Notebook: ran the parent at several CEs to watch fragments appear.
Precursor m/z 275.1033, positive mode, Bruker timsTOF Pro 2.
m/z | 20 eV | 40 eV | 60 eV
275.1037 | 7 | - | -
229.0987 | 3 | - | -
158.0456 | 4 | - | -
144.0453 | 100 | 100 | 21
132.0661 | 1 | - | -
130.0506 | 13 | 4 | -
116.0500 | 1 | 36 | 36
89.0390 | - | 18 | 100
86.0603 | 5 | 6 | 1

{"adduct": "[M+H]+", "fragments": "144.0453 C9H6NO+; 130.0506 C5H8NO3+; 116.0500 C8H6N+", "formula": "C14H14N2O4", "smiles": "c1c(C(=O)N2CCOC(C(=O)O)C2)[nH]c2ccccc12"}
